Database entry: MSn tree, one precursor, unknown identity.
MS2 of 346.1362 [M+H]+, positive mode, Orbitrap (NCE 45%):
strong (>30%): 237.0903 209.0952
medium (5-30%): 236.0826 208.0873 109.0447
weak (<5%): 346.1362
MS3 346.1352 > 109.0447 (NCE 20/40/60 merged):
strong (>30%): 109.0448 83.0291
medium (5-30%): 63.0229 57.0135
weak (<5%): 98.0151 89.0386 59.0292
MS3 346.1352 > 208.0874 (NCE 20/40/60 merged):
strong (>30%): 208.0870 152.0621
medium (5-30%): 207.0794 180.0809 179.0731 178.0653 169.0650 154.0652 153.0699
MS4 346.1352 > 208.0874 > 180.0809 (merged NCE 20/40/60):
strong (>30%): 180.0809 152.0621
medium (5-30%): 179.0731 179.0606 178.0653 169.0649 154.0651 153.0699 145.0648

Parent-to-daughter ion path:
C21H17FN3O+ -(C14H11N3O)-> C7H6F+
C21H17FN3O+ -(C8H7FO)-> C13H10N3+ -(N2)-> C13H10N+
Formula	C21H16FN3O
Smiles	Fc1ccc(COc2cccc(-c3[nH]ncc3-c3ccncc3)c2)cc1
Name	LolCDE-IN-1
